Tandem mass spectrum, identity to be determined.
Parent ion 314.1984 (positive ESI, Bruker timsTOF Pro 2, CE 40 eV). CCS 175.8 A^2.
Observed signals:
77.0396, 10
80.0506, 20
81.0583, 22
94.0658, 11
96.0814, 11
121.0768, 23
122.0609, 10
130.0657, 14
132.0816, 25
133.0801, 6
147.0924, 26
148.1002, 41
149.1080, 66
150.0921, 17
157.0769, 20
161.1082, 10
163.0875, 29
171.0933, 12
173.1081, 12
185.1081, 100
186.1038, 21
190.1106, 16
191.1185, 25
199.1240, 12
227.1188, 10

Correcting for [M+H]+, the parent compound comes out at 314.1984 - 1.0073 = 313.1911 Da.
Considering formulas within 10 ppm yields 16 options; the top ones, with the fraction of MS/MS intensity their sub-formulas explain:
C14H24FN5O2 -0.9 ppm, 66%
C15H28N3O2P -2.5 ppm, 64%
C17H23N5O +2.8 ppm, 99%
C16H28ClN3O -3.1 ppm, 44%
C14H27N5OS -8.0 ppm, 62%
Given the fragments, C17H23N5O is the most plausible formula (+2.8 ppm; RDBE 9).
Explained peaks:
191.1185 C11H15N2O+, loss of C6H9N3
185.1081 C12H13N2+, loss of C5H11N3O
163.0875 C9H11N2O+, loss of C8H13N3
157.0769 C10H9N2+, loss of C7H15N3O
149.1080 C9H13N2+, loss of C8H11N3O
148.1002 C9H12N2+, loss of C8H12N3O
147.0924 C9H11N2+, loss of C8H13N3O
132.0816 C9H10N+, loss of C8H14N4O
121.0768 C7H9N2+, loss of C10H15N3O
Candidate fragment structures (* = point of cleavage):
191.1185 *N1CCCc2c(NC(C)=O)cccc21
157.0769 *CN1CCCc2c(N*)cccc21
149.1080 *Nc1cccc2c1CCCN2*
148.1002 *Nc1cccc2c1CCCN2*
Best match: CC(=O)Nc1cccc2c1CCCN2Cc1cn(C(C)C)nn1 [C17H23N5O]
